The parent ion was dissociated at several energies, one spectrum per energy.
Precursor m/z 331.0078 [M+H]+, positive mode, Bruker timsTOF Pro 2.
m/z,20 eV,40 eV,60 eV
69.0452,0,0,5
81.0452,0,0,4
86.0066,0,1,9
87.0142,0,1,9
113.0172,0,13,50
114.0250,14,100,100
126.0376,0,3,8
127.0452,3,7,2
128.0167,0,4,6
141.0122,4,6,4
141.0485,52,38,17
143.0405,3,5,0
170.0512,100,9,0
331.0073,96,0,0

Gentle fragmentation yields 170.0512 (C7H10N2OS+) as the main ion, while stronger fragmentation makes 114.0250 (C4H6N2S+) the main ion.
- Proposed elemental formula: C13H12Cl2N2O2S
- Molecular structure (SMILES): Cc1ncsc1NC(=O)C(C)Oc1ccc(Cl)cc1Cl
- What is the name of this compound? 2-(2,4-dichlorophenoxy)-N-(4-methyl-1,3-thiazol-5-yl)propanamide
